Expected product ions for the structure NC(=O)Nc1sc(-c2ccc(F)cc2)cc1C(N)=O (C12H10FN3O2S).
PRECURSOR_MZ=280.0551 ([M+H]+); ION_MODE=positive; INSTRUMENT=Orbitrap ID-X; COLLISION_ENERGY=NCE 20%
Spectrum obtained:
(220.0231, 54) = C11H7FNOS+,(246.0026, 21) = C12H5FNO2S+,(263.0291, 100) = C12H8FN2O2S+
